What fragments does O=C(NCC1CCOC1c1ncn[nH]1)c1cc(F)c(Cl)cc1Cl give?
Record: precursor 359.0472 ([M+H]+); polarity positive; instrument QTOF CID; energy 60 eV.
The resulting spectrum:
#1 78.0340|54 [C5H4N+]
#2 82.0401|38 [C3H4N3+]
#3 83.0493|53 [C5H7O+]
#4 95.0609|62
#5 122.0721|216
#6 142.9454|34 [C6HCl2+]
#7 162.9519|481 [C6H2Cl2F+]
#8 190.9487|999
